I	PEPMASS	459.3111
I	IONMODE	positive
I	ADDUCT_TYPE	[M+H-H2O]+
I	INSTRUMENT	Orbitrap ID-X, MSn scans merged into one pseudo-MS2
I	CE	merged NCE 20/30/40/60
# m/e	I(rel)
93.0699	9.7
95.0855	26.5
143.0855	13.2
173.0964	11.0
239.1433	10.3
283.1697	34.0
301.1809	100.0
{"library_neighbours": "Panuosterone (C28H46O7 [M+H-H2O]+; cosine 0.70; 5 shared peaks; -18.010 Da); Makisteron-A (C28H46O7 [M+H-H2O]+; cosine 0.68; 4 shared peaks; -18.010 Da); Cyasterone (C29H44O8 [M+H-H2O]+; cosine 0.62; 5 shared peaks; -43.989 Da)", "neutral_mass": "476.3138", "formula": "C28H44O6", "fragments": "301.1809 C19H25O3+, 283.1697 C19H23O2+, 239.1433 C17H19O+, 173.0964 C12H13O+, 143.0855 C11H11+, 95.0855 C7H11+, 93.0699 C7H9+", "class": "Steroids and steroid derivatives / Bile acids, alcohols and derivatives", "smiles": "C=C(CC(O)C(C)(O)C1CCC2(O)C3=CC(=O)C4CC(O)C(O)CC4(C)C3CCC12C)C(C)C", "name": "Ergosta-7,24(28)-dien-6-one, 2,3,14,20,22-pentahydroxy-, (2beta,3beta,5beta,22R)-", "reported_from": "Polyporus umbellatus"}
